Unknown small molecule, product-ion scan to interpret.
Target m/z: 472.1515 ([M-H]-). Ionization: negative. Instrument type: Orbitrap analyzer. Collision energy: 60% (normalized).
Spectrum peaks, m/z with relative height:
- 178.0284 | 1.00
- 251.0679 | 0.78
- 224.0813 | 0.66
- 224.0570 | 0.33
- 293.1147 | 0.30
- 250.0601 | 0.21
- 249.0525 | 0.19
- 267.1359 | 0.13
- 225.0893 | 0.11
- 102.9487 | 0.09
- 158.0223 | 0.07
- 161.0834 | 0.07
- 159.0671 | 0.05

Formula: C22H19F4N7O
Class: Pyrazoles
Smiles: CC(C)n1nc(-c2ccc(NC(=O)Nc3cc(C(F)(F)F)ccc3F)cc2)c2c(N)ncnc21
Name: AD80
